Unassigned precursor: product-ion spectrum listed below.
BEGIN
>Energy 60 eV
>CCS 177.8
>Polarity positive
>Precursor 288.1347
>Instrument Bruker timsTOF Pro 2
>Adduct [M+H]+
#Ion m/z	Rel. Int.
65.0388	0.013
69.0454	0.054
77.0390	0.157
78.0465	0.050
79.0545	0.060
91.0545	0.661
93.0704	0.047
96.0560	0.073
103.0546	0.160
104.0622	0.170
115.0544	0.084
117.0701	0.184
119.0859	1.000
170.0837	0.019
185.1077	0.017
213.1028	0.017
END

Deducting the [M+H]+ adduct from the precursor gives 288.1347 - 1.0073 = 287.1274 Da.
A 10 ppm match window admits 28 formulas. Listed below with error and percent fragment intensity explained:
C15H17N3O3 +1.5 ppm, 98%
C9H18N7O2P +5.1 ppm, 97%
C8H14FN9O2 +6.9 ppm, 98%
C13H14FN7 -7.1 ppm, 97%
Equal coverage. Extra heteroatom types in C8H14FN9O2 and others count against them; C15H17N3O3 stands (+1.5 ppm, RDBE 9).
Key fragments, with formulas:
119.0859 C9H11+, loss of C6H7N3O3
117.0701 C9H9+, loss of C6H9N3O3
115.0544 C9H7+, loss of C6H11N3O3
104.0622 C8H8+, loss of C7H10N3O3
103.0546 C8H7+, loss of C7H11N3O3
91.0545 C7H7+, loss of C8H11N3O3; benzyl/tropylium
77.0390 C6H5+, loss of C9H13N3O3; phenyl
Result: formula C15H17N3O3, SMILES Cc1cc(C)cc(CC(=O)Nc2cnn(CC(=O)O)c2)c1
